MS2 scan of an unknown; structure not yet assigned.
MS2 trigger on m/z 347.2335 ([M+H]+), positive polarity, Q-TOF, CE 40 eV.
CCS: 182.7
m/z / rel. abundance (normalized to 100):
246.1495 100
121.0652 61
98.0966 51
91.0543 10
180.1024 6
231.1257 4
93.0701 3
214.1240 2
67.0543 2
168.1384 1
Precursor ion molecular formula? C20H31N2O3+
For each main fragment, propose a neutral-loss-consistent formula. 246.1495 C15H20NO2+, 121.0652 C8H9O+, 98.0966 C6H12N+
Assign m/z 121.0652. C8H9O+
Molecular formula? C20H30N2O3
How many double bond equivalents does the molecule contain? 7
Translate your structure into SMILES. COc1ccccc1CC(=O)N(C)C1CCCC1N1CCC(OC)C1
